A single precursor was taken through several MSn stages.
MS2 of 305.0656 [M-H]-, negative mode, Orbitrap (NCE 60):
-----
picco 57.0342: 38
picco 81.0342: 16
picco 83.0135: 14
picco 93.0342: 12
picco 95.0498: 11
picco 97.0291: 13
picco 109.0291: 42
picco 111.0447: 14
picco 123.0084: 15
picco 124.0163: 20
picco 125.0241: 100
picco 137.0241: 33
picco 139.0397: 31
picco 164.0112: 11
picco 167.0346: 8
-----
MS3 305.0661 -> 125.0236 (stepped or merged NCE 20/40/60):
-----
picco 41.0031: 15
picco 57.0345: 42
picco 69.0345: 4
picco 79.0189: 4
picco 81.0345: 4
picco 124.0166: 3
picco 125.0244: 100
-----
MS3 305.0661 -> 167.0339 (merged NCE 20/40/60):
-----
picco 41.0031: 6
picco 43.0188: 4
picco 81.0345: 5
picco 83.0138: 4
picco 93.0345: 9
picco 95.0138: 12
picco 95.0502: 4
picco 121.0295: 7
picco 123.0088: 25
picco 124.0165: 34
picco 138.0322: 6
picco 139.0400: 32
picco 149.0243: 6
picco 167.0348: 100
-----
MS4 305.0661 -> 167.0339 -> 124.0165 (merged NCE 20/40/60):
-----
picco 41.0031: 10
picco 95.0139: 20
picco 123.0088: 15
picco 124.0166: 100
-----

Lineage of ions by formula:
C15H13O7- -(C9H8O4)-> C6H5O3-
C15H13O7- -(C7H6O3)-> C8H7O4- -(C2H3O)-> C6H4O3-
1. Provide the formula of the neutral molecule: C15H14O7
2. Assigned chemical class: Flavans
3. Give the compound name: (-)-Epigallocatechin
4. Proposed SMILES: Oc1cc(O)c2c(c1)OC(c1cc(O)c(O)c(O)c1)C(O)C2
